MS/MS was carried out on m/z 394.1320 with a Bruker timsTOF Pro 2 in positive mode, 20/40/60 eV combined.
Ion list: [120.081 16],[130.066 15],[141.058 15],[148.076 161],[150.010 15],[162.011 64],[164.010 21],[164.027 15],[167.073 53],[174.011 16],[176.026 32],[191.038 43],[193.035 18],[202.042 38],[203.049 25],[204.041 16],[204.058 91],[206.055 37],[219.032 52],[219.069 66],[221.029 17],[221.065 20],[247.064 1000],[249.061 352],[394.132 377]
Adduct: [M+H]+
Formula: C22H20ClN3O2
Smiles: O=C(NC1CCCc2[nH]c(=O)ccc21)c1cc(C2CC2)nc2ccc(Cl)cc12
